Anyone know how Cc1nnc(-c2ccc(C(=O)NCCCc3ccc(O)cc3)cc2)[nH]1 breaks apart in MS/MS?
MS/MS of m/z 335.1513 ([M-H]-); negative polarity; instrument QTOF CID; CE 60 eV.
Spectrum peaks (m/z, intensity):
115.031:19 | 115.042:9 [C8H5N-] | 119.051:5 [C8H7O-] | 157.065:100 | 171.079:15 | 184.087:4 | 213.078:13 [C11H9N4O-] | 227.094:9 [C12H11N4O-]
Collision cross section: 176.2
